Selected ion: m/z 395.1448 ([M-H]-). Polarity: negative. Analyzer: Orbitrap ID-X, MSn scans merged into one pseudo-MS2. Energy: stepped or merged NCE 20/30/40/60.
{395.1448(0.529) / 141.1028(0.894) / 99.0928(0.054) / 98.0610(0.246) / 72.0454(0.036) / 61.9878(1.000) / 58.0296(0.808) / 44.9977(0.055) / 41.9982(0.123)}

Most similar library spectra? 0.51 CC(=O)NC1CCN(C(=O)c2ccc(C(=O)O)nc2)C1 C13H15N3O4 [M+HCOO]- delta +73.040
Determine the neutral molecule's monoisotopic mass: 396.1522
Composition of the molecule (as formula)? C17H19F3N6O2
Are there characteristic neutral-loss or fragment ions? 41.9982 = cyanate
Structure, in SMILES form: CC(=O)N1CCN(C(=O)Nc2ccn(-c3ncccc3C(F)(F)F)n2)C(C)C1
